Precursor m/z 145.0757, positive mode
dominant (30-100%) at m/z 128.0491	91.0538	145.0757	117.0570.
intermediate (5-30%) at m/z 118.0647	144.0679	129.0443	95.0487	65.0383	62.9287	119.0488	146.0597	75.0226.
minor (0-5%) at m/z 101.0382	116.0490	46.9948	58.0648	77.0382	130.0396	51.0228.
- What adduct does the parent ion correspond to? [M+H-2H2O]+
- Exact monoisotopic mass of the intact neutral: 180.0899
- Possible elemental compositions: C9H12N2O2 (-1.8 ppm), C4H13ClN6 (+2.9 ppm)
- Give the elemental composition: C9H12N2O2
- Which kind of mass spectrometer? Orbitrap ID-X
- Collision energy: 60% (normalized)
